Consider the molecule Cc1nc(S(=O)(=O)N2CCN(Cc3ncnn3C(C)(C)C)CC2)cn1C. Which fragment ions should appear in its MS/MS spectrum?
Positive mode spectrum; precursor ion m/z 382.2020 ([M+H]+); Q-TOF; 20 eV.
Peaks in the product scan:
Intense (30-100%): 326.1401 / 382.2030
Moderate (5-30%): 257.1073 / 328.1381
